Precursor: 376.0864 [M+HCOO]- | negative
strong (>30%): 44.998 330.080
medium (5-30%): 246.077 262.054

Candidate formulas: C11H16F3NO7 (+0.9 ppm), C17H17NO4S (+1.1 ppm), C12H18ClN5O2S (+3.7 ppm), C18H10FN5O (+3.8 ppm), C11H20Cl2FN3O3 (+4.9 ppm); 31 CHNOPSFCl formulas within 5 ppm. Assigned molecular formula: C17H17NO4S. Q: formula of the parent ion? C18H18NO6S-. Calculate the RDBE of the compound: 10. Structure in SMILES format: Cc1cc(C(=O)NCC(O)(c2ccsc2)c2ccco2)c(C)o1. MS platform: Orbitrap ID-X. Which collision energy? NCE 15.
